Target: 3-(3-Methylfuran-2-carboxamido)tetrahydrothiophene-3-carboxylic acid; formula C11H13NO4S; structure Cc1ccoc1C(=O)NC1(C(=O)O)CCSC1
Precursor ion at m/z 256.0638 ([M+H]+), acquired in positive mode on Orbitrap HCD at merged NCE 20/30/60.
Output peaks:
109.0281 (100, C6H5O2+), 210.0583 (50, C10H12NO2S+), 102.0369 (17, C4H8NS+), 53.0384 (7, C4H5+), 128.0162 (6, C5H6NOS+), 256.0632 (6, C11H14NO4S+), 81.0332 (5, C5H5O+), 85.0104 (4, C4H5S+), 167.0524 (2), 65.0383 (2, C5H5+)
